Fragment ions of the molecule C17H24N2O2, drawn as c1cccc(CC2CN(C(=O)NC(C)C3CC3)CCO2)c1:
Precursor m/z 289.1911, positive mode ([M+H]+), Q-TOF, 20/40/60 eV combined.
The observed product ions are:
74.0608 4
91.0551 66
115.0550 22
117.0708 54
131.0496 3
178.1237 77
186.0923 7
204.1029 28
221.1297 13
289.1918 100
CCS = 167.6
